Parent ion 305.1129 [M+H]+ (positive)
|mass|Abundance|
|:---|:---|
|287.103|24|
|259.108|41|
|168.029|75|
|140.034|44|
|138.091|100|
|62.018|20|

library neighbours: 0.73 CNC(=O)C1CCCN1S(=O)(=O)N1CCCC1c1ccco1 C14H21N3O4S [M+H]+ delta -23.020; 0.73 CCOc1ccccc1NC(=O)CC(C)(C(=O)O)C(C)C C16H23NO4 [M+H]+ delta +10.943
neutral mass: 304.1059
candidate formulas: C15H16N2O5 (-1.0 ppm), C7H18ClFN6O4 (-1.9 ppm), C15H22ClFOS (-2.5 ppm); 22 CHNOPSFCl formulas within 5 ppm
formula: C15H16N2O5
fragments: 168.029 C7H6NO4+, 140.034 C6H6NO3+, 138.091 C8H12NO+
smiles: CCOc1ccc(NC(=O)CCc2ocnc2C(=O)O)cc1
instrument: Orbitrap ID-X
collision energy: NCE 30%
